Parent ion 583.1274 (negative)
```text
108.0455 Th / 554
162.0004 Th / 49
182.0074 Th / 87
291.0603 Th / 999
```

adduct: [2M-H]-
formula: C11H11F3N2O4
smiles: O=C(O)CC(NC(=O)c1cc(C2CC2)on1)C(F)(F)F
instrument: Bruker timsTOF Pro 2
collision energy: 20/40/60 eV combined
ccs: 210.2
